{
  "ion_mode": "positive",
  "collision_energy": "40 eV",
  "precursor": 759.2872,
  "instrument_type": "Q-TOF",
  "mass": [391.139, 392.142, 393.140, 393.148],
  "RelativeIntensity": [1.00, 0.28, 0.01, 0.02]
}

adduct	[2M+Na]+
neutral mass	368.1485
formula	C19H20N4O4
